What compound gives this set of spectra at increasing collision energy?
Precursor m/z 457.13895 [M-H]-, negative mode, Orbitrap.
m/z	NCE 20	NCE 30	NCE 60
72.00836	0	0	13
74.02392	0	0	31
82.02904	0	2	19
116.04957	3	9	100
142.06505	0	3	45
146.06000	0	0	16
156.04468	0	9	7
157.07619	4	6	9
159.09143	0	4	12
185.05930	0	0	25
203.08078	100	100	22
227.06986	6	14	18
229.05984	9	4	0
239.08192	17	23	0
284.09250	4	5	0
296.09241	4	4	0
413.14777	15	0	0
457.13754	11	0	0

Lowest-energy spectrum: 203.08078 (C11H11N2O2-) on top. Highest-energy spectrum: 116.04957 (C8H6N-) on top.
{"fragments": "413.14777 C25H21N2O4-, 227.06986 C14H11O3-, 203.08078 C11H11N2O2-, 185.05930 C12H9O2-, 159.09143 C10H11N2-, 142.06505 C10H8N-, 116.04957 C8H6N-, 82.02904 C4H4NO-", "formula": "C26H22N2O6", "class": "Coumarins and derivatives / Furanocoumarins", "smiles": "Cc1coc2cc3oc(=O)c(CC(=O)NC(Cc4c[nH]c5ccccc45)C(=O)O)c(C)c3cc12", "name": "EiM07-29544"}
